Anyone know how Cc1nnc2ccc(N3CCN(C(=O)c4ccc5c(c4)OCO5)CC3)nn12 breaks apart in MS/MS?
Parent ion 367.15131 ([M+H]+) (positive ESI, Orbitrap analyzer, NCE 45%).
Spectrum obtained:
strong (>30%): 149.02284 [C8H5O3+]
medium (5-30%): 218.08086 [C12H12NO3+] 70.06476 [C4H8N+] 135.06602 [C6H7N4+] 367.15027 [C18H19N6O3+] 176.09303 [C8H10N5+]
